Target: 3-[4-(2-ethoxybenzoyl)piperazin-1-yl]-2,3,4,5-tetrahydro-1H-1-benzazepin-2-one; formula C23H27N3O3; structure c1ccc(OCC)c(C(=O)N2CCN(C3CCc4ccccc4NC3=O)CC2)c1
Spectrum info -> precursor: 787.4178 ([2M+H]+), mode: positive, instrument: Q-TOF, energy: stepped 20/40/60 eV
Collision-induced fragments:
394.2132 (100), 244.1451 (3), 149.0604 (18), 121.0631 (2)
Collision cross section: 288.6
